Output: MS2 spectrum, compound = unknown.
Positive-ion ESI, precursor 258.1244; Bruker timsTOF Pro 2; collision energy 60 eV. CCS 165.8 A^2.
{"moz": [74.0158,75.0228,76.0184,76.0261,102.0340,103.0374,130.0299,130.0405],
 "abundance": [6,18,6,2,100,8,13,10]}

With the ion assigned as [M+H]+, the free molecule has mass 258.1244 - 1.0073 = 257.1171.
Formula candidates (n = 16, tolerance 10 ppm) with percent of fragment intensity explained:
C7H15N9S 0.0 ppm, 88%
C11H16FN3O3 -1.7 ppm, 32%
C14H15N3O2 +2.7 ppm, 100%
C7H12FN9O +8.7 ppm, 93%
The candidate C14H15N3O2 wins on explained fragment intensity; error +2.7 ppm, RDBE 9.
How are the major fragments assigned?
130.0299 C8H4NO+, loss of C6H12N2O
102.0340 C7H4N+, loss of C7H12N2O2
75.0228 C6H3+, loss of C8H13N3O2
74.0158 C6H2+, loss of C8H14N3O2
Bond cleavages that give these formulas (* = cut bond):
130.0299 *C(=O)c1cccc(C#N)c1
102.0340 *c1cccc(C#N)c1
75.0228 *c1cccc(*)c1
74.0158 *c1cccc(*)c1
Identification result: 3-(3,4-dimethyl-5-oxopiperazine-1-carbonyl)benzonitrile (C14H15N3O2) with SMILES CC1CN(C(=O)c2cccc(C#N)c2)CC(=O)N1C.
